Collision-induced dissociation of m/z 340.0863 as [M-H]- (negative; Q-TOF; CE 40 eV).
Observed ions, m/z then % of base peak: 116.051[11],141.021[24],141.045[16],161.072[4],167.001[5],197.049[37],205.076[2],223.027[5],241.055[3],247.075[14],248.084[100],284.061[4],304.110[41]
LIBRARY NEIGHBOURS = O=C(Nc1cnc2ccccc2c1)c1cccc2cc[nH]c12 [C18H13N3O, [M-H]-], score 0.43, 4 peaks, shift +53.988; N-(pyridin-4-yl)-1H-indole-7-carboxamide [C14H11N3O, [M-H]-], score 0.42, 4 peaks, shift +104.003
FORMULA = C18H16ClN3O2
FRAGMENTS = 304.110 C18H14N3O2-; 197.049 C9H10ClN2O-; 141.045 C9H5N2-; 141.021 C6H6ClN2-; 116.051 C8H6N-
SMILES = CCC(=O)Nc1ccc(Cl)c(NC(=O)c2cccc3cc[nH]c23)c1
NAME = N-(2-chloro-5-propanamidophenyl)-1H-indole-7-carboxamide
